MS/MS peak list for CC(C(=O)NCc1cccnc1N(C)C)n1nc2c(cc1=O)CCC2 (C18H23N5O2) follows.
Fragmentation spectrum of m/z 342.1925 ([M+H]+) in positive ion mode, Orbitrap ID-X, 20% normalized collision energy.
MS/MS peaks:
> 30 %: 123.0916 [C7H11N2+] 135.0916 [C8H11N2+] 191.0814 [C10H11N2O2+] 342.1925 [C18H24N5O2+]
5–30 %: 163.0866 [C9H11N2O+]
